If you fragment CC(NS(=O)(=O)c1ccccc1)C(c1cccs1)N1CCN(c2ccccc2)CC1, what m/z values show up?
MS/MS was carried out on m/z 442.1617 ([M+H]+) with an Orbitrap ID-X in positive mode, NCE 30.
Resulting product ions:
139.045 100 C7H9NS+
280.046 37 C13H14NO2S2+
138.037 27 C7H8NS+
163.123 18 C10H15N2+
141.000 7 C6H5O2S+
97.010 3 C5H5S+
